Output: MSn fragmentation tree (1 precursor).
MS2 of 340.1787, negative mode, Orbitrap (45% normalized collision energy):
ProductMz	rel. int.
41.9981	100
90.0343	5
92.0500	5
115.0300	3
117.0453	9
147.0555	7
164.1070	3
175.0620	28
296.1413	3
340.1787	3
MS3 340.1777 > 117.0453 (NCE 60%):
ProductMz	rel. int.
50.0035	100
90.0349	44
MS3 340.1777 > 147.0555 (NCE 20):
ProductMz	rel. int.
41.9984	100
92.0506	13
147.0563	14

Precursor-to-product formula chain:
C18H22N5O2- -(C11H17N3O2)-> C7H5N2-
C18H22N5O2- -(C10H15N3O)-> C8H7N2O-
Which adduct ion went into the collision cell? [M-H]-
Formula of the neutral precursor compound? C18H23N5O2
Enter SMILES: Cn1nnc2cc(C(=O)NC3CC(=O)N(C4CCCCC4)C3)ccc21
